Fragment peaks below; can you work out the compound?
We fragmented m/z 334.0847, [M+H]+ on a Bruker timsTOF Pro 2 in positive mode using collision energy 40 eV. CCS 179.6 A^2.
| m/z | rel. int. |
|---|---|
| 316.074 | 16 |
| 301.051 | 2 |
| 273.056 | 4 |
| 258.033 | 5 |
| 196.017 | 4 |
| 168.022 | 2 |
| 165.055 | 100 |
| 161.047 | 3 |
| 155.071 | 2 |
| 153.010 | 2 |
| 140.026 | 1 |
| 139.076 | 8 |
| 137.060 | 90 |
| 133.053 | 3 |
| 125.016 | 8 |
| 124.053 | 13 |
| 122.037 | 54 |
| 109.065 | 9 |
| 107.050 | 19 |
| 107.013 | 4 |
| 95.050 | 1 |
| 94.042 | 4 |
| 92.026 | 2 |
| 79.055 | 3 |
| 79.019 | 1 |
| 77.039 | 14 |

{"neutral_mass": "333.0768", "neutral_losses": "H2O (water) to 316.074", "formula": "C17H16ClNO4", "smiles": "COc1cc(OC)cc(C(=O)Nc2cc(Cl)cc3c2OCC3)c1"}
